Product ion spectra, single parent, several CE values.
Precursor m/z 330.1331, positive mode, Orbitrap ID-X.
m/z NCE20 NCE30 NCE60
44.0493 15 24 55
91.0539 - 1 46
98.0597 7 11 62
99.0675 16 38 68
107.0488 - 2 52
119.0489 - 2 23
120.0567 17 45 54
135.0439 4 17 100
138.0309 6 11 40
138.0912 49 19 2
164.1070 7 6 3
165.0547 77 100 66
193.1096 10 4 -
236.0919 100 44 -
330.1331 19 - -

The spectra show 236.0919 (C12H14NO4+) as the strongest signal at low energy, with 135.0439 (C8H7O2+) taking its place at high energy.
What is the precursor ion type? [M+H]+. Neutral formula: C18H19NO5. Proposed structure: CC(Oc1ccc2c(c1)OCO2)C(=O)NCCOc1ccccc1.
